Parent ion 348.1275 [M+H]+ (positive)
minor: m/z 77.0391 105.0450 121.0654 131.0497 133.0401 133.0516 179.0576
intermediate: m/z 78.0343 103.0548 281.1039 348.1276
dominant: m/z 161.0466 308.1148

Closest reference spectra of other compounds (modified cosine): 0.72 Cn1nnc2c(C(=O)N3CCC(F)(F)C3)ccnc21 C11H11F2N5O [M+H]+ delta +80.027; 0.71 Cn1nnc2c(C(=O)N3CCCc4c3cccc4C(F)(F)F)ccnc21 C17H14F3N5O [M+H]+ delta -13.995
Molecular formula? C16H15F2N5O2
Note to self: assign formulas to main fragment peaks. 308.1148 C16H14N5O2+, 281.1039 C15H13N4O2+, 131.0497 C9H7O+, 103.0548 C8H7+, 77.0391 C6H5+
Compound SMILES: Cn1nnc2c(C(=O)NCCc3ccccc3OC(F)F)ccnc21
Which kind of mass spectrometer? Bruker timsTOF Pro 2
Energy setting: 20/40/60 eV combined
CCS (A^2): 172.9
